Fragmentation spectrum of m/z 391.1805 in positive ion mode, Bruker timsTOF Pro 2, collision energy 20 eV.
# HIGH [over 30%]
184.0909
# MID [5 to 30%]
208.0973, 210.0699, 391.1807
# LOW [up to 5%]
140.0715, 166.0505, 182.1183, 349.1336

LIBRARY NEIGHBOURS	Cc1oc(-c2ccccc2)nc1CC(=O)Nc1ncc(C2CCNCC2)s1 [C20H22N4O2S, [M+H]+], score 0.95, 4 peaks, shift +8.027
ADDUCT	[M+H]+
FORMULA	C19H26N4O3S
FRAGMENTS	210.0699 C9H12N3OS+, 208.0973 C11H14NO3+, 184.0909 C8H14N3S+
RDBE	9
SMILES	C1(c2cnc(NC(=O)c3[nH]c(C)c(C(=O)OC(C)C)c3C)s2)CCNCC1
